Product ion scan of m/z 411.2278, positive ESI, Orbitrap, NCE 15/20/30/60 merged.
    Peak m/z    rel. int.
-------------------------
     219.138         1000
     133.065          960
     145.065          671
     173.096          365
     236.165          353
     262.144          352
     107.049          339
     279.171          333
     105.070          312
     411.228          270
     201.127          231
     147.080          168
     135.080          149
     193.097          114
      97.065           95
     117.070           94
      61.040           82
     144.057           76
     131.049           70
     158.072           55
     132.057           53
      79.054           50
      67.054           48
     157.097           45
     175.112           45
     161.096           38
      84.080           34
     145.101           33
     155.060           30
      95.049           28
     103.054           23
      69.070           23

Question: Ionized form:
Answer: [M+H]+
Question: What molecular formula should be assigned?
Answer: C24H30N2O4
Question: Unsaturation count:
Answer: 11
Question: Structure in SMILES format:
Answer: CCOc1ccc(C2(CNC(=O)NC3CCc4c(O)cccc43)CCOCC2)cc1
